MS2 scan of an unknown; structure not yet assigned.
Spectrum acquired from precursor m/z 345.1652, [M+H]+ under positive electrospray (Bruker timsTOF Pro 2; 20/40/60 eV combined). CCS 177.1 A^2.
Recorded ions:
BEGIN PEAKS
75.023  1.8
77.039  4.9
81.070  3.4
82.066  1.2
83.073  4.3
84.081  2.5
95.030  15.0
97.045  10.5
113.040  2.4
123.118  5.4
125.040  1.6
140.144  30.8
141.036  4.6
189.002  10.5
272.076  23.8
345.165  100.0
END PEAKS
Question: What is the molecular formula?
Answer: C16H25FN2O3S
Question: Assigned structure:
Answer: COc1ccc(F)cc1S(=O)(=O)NC1CC(C)(C)NC(C)(C)C1
